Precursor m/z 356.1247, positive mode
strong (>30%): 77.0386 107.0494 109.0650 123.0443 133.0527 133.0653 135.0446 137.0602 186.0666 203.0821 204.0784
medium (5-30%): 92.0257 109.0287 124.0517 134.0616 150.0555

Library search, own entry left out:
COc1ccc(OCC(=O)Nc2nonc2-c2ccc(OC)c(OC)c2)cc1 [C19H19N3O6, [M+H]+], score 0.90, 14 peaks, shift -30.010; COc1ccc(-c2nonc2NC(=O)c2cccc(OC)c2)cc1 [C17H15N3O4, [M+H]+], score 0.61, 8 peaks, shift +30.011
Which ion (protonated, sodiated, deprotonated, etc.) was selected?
[M+H]+
What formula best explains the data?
C18H17N3O5
Give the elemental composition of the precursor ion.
C18H18N3O5+
Characteristic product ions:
77.0386 = phenyl
Give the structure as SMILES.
COc1ccc(OCC(=O)Nc2nonc2-c2ccc(OC)cc2)cc1
MS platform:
Bruker timsTOF Pro 2
Collision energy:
20/40/60 eV combined
CCS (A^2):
181.8
